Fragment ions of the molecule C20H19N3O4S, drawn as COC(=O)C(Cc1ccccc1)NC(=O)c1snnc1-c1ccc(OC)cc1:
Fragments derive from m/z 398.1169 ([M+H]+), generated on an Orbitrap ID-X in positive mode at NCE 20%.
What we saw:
121.0648 28 C8H9O+
146.0600 128 C9H8NO+
165.0368 104
178.0863 145 C10H12NO2+
193.0430 333 C9H9N2OS+
206.0812 61 C11H12NO3+
338.0954 168 C18H16N3O2S+
370.1103 24
398.1166 999 C20H20N3O4S+
